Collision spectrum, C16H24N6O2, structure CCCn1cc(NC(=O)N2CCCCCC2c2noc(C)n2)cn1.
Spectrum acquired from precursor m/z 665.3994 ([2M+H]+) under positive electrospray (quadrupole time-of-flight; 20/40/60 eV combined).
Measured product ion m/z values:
98.0968 37 C6H12N+
152.0824 7 C7H10N3O+
166.0979 17 C8H12N3O+
182.1297 29 C9H16N3O+
208.1076 33 C10H14N3O2+
249.1724 3 C13H21N4O+
333.2037 100 C16H25N6O2+
Collision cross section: 271.7
